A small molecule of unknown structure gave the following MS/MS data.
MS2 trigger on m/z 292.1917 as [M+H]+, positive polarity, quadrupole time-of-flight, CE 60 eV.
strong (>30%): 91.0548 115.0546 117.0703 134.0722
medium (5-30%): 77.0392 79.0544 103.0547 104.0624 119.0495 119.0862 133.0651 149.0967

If [M+H]+ is correct, the neutral compound is 292.1917 - 1.0073 = 291.1844 Da.
Elemental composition C17H25NO3 (+3.4 ppm, RDBE 6), picked from 10 formulas within 10 ppm.
Annotated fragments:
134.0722 C9H10O+, loss of C8H16NO2
119.0862 C9H11+, loss of C8H15NO3
119.0495 C8H7O+, loss of C9H19NO2
117.0703 C9H9+, loss of C8H17NO3
115.0546 C9H7+, loss of C8H19NO3
104.0624 C8H8+, loss of C9H18NO3
103.0547 C8H7+, loss of C9H19NO3
91.0548 C7H7+, loss of C10H19NO3; benzyl/tropylium
77.0392 C6H5+, loss of C11H21NO3; phenyl
Structure: Cc1ccc(CCNC(=O)C2CCCOC2C)cc1OC (C17H25NO3).
